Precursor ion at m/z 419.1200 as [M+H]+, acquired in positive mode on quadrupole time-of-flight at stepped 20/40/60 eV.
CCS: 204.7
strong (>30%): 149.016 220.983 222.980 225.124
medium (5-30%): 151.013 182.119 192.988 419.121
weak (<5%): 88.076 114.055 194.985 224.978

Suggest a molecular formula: C21H23ClN2O3S
Q: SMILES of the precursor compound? O=C(c1ccc(-c2ccc(Cl)cc2)s1)N1CCCC(C(=O)N2CCOCC2)C1
Best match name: 4-{1-[5-(4-chlorophenyl)thiophene-2-carbonyl]piperidine-3-carbonyl}morpholine
